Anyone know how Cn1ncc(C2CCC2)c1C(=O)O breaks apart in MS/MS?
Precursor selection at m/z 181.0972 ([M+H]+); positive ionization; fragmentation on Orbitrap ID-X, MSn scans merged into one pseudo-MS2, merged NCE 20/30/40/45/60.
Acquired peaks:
181.0974:100
153.0659:48
135.0553:8
109.0761:69
82.0651:6
68.0494:7
55.0542:25
42.0338:10
